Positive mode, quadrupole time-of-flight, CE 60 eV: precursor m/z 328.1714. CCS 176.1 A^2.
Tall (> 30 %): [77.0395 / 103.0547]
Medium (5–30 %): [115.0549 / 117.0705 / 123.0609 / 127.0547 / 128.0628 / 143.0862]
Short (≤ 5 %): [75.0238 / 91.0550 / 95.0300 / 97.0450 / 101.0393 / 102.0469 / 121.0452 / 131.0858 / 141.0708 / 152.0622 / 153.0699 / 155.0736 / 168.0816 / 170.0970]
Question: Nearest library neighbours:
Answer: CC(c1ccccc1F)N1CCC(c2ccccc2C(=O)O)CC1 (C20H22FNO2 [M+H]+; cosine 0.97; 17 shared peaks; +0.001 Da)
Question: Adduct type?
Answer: [M+H]+
Question: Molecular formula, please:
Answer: C20H22FNO2
Question: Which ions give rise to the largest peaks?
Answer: 127.0547 C10H7+; 123.0609 C8H8F+; 103.0547 C8H7+; 102.0469 C8H6+; 97.0450 C6H6F+
Question: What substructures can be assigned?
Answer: carboxylic acid; tertiary amine; benzene ring; piperidine; aryl fluoride
Question: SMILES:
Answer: C1CN(C(C)c2cccc(F)c2)CCC1c1ccccc1C(=O)O
